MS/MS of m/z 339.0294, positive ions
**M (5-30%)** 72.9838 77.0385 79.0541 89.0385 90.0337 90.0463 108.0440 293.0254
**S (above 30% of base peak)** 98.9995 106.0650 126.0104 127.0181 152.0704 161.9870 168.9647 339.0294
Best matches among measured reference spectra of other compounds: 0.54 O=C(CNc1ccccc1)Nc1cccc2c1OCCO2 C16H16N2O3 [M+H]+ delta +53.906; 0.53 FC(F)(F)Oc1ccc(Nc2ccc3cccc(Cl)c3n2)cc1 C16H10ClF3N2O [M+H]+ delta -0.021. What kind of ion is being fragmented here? [M+H]+. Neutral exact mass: 338.0225. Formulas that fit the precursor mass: C9H17F2O5PS2 (-0.5 ppm), C14H12ClN2O4P (-0.6 ppm), C15H12Cl2N2O3 (-1.1 ppm), C8H13F2O10P (+2.0 ppm); 63 CHNOPSFCl formulas within 5 ppm. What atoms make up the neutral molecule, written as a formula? C15H12Cl2N2O3. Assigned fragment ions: 161.9870 C6H6Cl2N+, 152.0704 C8H10NO2+, 126.0104 C6H5ClN+, 106.0650 C7H8N+, 89.0385 C7H5+. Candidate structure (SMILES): c1cc(NC(=O)Nc2ccc(CC(=O)O)cc2)c(Cl)cc1Cl. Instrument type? Orbitrap ID-X, MSn scans merged into one pseudo-MS2. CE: NCE 20/30/40/60 merged.
